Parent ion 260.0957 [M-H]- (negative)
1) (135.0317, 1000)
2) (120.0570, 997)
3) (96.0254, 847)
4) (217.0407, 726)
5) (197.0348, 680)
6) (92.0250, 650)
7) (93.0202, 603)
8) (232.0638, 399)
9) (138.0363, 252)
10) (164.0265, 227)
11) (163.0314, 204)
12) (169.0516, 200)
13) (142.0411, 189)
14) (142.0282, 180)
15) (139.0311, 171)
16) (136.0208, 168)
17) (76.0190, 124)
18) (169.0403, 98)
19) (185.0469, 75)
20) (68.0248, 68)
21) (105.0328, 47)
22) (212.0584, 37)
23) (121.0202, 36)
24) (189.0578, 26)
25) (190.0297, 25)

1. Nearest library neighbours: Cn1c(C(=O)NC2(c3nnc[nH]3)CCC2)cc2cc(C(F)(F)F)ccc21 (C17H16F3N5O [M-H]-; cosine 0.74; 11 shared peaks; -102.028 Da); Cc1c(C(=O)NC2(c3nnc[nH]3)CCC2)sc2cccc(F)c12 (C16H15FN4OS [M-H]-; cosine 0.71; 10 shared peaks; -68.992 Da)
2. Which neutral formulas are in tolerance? C12H12FN5O (+1.5 ppm), C11H19NO4S (-1.9 ppm), C8H17F2NO6 (+2.2 ppm), C6H14F3N5O3 (-7.3 ppm), C7H15N7O2S (+8.4 ppm); 19 CHNOPSFCl formulas within 10 ppm
3. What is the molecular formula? C12H12FN5O
4. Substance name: 5-fluoro-N-[1-(4H-1,2,4-triazol-3-yl)cyclobutyl]pyridine-3-carboxamide
5. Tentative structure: O=C(NC1(c2nnc[nH]2)CCC1)c1cncc(F)c1
6. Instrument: Bruker timsTOF Pro 2
7. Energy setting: 40 eV
8. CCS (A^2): 156.1
